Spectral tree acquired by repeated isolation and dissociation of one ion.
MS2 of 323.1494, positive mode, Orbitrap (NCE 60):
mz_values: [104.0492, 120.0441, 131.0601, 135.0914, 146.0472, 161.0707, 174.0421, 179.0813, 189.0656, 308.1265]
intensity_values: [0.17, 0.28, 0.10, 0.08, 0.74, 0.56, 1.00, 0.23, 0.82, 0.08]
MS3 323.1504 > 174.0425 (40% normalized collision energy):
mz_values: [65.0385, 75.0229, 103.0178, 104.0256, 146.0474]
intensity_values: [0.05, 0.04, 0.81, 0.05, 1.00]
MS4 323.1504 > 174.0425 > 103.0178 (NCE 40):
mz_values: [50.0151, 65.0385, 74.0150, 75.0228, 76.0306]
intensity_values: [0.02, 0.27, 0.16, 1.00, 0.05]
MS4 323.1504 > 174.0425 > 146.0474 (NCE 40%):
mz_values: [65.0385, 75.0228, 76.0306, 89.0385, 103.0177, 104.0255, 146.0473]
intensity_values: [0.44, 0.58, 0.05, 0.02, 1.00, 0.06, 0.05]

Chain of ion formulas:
C18H19N4O2+ -(C9H13N2)-> C9H6N2O2+ -(CO)-> C8H6N2O+
Question: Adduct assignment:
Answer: [M+H]+
Question: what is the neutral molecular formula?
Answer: C18H18N4O2
Question: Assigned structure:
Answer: O=C(c1ccc2c(OC)n(C)nc2c1)N1CCCc2cnccc21
